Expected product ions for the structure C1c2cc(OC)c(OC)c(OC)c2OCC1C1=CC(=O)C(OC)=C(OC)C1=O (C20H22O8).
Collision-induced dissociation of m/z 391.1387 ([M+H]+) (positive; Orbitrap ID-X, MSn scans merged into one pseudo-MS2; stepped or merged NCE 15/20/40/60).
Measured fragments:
  65.0386(8) <C5H5+>
  78.0464(17) <C6H6+>
  83.0491(26) <C5H7O+>
  111.0441(18) <C6H7O2+>
  136.0520(23) <C8H8O2+>
  139.0391(9) <C7H7O3+>
  154.0626(21) <C8H10O3+>
  169.0862(14) <C9H13O3+>
  182.0577(13) <C9H10O4+>
  183.0655(10) <C9H11O4+>
  197.0811(100) <C10H13O4+>
  359.1129(12) <C19H19O7+>
